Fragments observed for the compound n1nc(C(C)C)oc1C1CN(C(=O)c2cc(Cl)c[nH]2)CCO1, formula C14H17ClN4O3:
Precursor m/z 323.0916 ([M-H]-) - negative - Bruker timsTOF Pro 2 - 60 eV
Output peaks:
{98.9876, 20} {99.9958, 100} {103.0289, 6} {111.0565, 16} {124.9905, 55} {139.0041, 6} {139.0084, 10} {143.9866, 6}.
Collision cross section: 170.2
